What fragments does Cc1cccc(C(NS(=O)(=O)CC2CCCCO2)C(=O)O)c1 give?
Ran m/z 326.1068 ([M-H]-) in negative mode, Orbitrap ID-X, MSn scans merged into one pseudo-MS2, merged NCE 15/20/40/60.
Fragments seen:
over 30%: m/z 63.9623 [O2S-], 163.0427 [C6H11O3S-]
5 to 30%: m/z 64.9702 [HO2S-]
